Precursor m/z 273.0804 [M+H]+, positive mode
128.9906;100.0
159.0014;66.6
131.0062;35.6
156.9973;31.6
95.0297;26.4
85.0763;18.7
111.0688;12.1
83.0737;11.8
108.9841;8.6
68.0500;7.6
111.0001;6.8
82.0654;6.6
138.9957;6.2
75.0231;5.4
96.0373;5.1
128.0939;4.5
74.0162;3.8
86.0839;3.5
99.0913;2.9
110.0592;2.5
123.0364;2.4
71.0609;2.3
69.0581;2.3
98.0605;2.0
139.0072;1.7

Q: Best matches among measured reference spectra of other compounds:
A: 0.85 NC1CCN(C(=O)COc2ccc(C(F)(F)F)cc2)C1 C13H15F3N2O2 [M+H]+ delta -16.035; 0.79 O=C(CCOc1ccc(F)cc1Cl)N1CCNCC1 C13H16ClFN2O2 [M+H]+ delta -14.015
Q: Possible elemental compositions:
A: C12H14ClFN2O2 (+1.2 ppm), C14H13N2O2P (+6.1 ppm), C18H9FN2 (-6.8 ppm), C9H20O5S2 (-7.7 ppm), C7H17ClN4O3S (+7.8 ppm); 32 CHNOPSFCl formulas within 10 ppm
Q: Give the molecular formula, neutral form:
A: C12H14ClFN2O2
Q: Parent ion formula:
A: C12H15ClFN2O2+
Q: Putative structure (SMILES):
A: Clc1cc(OCC(=O)N2CCC(N)C2)ccc1F
Q: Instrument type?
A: Bruker timsTOF Pro 2
Q: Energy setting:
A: 40 eV
Q: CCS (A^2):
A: 161.9
